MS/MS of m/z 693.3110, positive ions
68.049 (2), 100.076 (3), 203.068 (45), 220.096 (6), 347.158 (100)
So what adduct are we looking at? [2M+H]+. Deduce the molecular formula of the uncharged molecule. C16H21F3N2O3. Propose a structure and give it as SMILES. COC1CNC(C(=O)NCc2ccc(C)cc2OCC(F)(F)F)C1. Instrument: Bruker timsTOF Pro 2. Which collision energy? stepped 20/40/60 eV. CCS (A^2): 250.0.
